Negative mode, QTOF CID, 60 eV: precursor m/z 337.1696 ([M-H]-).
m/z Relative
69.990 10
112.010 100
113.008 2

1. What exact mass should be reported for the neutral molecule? 338.1776
2. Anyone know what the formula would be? C16H26N4O2S
3. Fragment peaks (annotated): 112.010 C4H4N2S-
4. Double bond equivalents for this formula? 6
5. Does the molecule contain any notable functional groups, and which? amide, thiazole
6. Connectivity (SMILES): CCNc1nc(C)c(C(=O)NCCNC(=O)CC2CCCC2)s1
